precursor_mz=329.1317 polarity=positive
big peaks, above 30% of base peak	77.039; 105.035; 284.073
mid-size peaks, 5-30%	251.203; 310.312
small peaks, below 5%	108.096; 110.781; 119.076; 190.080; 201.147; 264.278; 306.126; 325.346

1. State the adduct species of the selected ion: [M+H]+
2. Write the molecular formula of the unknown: C18H20N2O2S
3. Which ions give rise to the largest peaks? 284.073 C16H14NO2S+; 105.035 C7H5O+; 77.039 C6H5+
4. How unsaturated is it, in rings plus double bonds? 10
5. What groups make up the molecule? amide; benzene ring; thiophene
6. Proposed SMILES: CCNC(=O)c1c(NC(=O)c2ccccc2)sc2c1CCCC2
7. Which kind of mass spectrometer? Bruker timsTOF Pro 2
8. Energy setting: 20/40/60 eV combined
9. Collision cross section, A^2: 249.5
